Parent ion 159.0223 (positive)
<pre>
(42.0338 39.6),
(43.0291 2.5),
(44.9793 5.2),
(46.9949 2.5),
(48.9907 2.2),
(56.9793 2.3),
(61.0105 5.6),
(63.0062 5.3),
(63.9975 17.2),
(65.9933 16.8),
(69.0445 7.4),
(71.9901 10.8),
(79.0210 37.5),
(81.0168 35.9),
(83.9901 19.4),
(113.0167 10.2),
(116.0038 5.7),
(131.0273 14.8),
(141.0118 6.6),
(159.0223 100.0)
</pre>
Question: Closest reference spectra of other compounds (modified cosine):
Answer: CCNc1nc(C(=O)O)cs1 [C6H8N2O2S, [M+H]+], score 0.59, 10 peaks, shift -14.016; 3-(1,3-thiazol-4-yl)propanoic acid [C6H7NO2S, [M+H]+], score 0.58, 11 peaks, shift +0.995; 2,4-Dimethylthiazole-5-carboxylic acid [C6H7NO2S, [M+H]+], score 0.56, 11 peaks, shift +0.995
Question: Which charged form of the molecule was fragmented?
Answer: [M+H]+
Question: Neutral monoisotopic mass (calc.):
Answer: 158.0150
Question: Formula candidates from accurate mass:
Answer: C5H6N2O2S (+0.2 ppm), C4H8ClFO3 (+2.7 ppm), C3H8FO4P (+3.8 ppm)
Question: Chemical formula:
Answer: C5H6N2O2S
Question: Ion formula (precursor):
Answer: C5H7N2O2S+
Question: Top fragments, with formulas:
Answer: 131.0273 C4H7N2OS+, 113.0167 C4H5N2S+, 83.9901 C3H2NS+
Question: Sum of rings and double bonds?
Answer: 4
Question: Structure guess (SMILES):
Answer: CNc1nc(C(=O)O)cs1
Question: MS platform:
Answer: Orbitrap ID-X, MSn scans merged into one pseudo-MS2
Question: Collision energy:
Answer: NCE 20/40/45/60 merged
